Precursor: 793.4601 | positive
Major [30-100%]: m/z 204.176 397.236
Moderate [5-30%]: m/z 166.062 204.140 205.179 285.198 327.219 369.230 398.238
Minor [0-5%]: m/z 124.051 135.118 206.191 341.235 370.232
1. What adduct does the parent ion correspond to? [2M+H]+
2. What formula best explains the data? C21H28N6O2
3. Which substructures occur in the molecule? amide, piperidine
4. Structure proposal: Cc1nc(Cn2cc(C(=O)N3CCC4(CC3)C3CC5CC(C3)CC4C5)nn2)no1
5. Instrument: Bruker timsTOF Pro 2
6. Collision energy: 60 eV
7. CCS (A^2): 288.5
